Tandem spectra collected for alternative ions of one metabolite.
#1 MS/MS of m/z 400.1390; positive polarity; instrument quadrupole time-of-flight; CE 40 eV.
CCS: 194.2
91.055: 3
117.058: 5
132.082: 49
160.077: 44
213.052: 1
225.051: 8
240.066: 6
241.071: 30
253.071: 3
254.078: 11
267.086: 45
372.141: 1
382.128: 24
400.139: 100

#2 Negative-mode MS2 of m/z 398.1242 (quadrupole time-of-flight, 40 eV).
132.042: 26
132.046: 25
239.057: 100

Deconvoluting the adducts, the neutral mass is 399.1317 from 400.1390 as [M+H]+, 399.1315 from 398.1242 as [M-H]-.
Formula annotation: C20H16F3N5O. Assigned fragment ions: from the [M+H]+ precursor, 382.128 C20H15F3N5+; 267.086 C12H10F3N4+; 241.071 C10H8F3N4+; 240.066 C12H7FN5+; 160.077 C10H10NO+. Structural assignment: O=C1Cc2ccccc2N1CCNc1cc(C(F)(F)F)nc(-c2ccncc2)n1.
